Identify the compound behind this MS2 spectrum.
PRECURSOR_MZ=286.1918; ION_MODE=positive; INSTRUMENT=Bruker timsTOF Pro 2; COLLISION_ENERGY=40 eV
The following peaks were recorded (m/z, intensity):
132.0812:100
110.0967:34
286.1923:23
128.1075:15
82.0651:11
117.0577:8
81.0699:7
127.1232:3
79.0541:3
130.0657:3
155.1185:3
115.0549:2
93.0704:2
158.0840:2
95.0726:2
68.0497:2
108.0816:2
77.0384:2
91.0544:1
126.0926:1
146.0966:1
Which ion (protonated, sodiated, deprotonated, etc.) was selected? [M+H]+
m/z 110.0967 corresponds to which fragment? C7H12N+
Molecular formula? C17H23N3O
Substructure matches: amide, tertiary amine, aniline nitrogen, benzene ring, piperidine
Candidate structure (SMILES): O=C(NC1CN2CCC1CC2)C1CCNc2ccccc21
